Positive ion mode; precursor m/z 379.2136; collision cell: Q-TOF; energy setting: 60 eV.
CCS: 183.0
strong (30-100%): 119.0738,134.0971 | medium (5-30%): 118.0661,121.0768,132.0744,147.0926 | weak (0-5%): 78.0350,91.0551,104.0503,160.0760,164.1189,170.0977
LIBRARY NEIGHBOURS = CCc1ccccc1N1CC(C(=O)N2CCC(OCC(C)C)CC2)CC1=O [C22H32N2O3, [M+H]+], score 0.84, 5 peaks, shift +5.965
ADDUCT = [M+H]+
NEUTRAL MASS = 378.2056
CANDIDATE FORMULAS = C22H26N4O2 (+2.0 ppm), C17H26F4N4O (+5.4 ppm), C17H24F2N8 (-7.6 ppm), C16H30F4O5 (+9.0 ppm), C10H23F5N10 (+9.5 ppm); 52 CHNOPSFCl formulas within 10 ppm
FORMULA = C22H26N4O2
PRECURSOR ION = C22H27N4O2+
SMILES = N1(c2ccccn2)CCN(C(=O)C2CC(=O)N(c3ccccc3CC)C2)CC1
NAME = 1-(2-ethylphenyl)-4-[4-(pyridin-2-yl)piperazine-1-carbonyl]pyrrolidin-2-one
